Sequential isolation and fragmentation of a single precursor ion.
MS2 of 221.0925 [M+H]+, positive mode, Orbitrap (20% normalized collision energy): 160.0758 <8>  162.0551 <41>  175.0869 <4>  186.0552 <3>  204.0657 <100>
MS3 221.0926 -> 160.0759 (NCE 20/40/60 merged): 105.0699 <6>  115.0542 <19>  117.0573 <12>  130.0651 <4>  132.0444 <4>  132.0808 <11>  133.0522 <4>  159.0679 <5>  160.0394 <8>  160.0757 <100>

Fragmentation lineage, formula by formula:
C11H13N2O3+ -(CH3NO2)-> C10H10NO+
What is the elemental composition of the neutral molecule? C11H12N2O3. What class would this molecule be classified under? Organoheterocyclic compounds > Indoles and derivatives > Tryptamines and derivatives. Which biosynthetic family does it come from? Amino acids and Peptides > Small peptides > Aminoacids. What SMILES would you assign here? NC(Cc1c[nH]c2ccc(O)cc12)C(=O)O. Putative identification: 5-hydroxy-L-tryptophan. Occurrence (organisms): Homo sapiens.
